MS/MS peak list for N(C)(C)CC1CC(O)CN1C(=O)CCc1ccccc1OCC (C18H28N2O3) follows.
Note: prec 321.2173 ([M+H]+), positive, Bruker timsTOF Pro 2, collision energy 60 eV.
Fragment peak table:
65.0388 / 32 C5H5+; 77.0389 / 116 C6H5+; 79.0546 / 89 C6H7+; 82.0654 / 50 C5H8N+; 91.0549 / 1000 C7H7+; 100.0765 / 107 C5H10NO+; 103.0549 / 21 C8H7+; 105.0707 / 57 C8H9+; 107.0499 / 296 C7H7O+; 107.0866 / 106 C8H11+; 115.0556 / 66 C9H7+; 117.0707 / 59 C9H9+; 121.0657 / 44 C8H9O+; 135.0815 / 161 C9H11O+; 141.0788 / 22 C7H11NO2+; 149.0605 / 33 C9H9O2+
